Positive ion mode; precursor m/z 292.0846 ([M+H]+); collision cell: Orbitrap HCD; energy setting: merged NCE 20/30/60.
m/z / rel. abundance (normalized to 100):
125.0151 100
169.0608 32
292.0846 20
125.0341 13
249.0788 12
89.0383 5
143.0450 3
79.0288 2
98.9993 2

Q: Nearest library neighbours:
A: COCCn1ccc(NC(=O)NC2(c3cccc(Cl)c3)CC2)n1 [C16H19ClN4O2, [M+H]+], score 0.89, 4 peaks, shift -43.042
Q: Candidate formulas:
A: C14H14ClN3O2 (-0.4 ppm), C11H18Cl2F3N (+1.7 ppm), C12H18FNO2S2 (+3.5 ppm), C7H11ClFN9O (+4.8 ppm); 20 CHNOPSFCl formulas within 5 ppm
Q: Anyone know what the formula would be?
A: C14H14ClN3O2
Q: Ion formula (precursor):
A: C14H15ClN3O2+
Q: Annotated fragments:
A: 125.0341 C5H5N2O2+; 125.0151 C7H6Cl+; 89.0383 C7H5+
Q: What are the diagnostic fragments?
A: 125.0151 = chlorobenzyl
Q: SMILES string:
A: O=C(NCc1ccc(Cl)cc1)c1cn2c(n1)COCC2
